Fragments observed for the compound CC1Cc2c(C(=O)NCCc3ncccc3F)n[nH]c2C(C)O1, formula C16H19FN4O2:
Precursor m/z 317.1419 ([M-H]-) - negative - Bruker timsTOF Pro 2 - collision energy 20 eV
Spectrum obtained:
intense: m/z 194.093 [C9H12N3O2-]
moderate: m/z 150.068 [C7H8N3O-]
